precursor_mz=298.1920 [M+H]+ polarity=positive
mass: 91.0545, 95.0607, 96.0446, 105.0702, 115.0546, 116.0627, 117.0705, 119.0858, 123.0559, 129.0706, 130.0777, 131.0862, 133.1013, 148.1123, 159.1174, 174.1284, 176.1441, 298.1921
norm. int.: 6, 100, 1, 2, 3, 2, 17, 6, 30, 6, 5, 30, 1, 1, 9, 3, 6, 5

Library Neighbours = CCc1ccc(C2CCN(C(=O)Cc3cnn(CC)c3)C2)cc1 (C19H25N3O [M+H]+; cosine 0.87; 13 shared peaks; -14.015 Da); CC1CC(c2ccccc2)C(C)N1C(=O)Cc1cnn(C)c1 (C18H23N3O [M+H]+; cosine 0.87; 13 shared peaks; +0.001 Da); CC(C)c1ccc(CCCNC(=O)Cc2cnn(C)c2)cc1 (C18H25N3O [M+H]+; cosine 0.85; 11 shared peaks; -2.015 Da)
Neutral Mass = 297.1841
Formula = C18H23N3O
Fragments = 131.0862 C10H11+, 123.0559 C6H7N2O+, 95.0607 C5H7N2+
Diagnostic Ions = 91.0545 = benzyl/tropylium
Groups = amide; benzene ring; pyrrolidine; pyrazole
Smiles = CCc1ccc(C2CCN(C(=O)Cc3cnn(C)c3)C2)cc1
Instrument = Bruker timsTOF Pro 2
Collision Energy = 40 eV
Ccs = 184.6
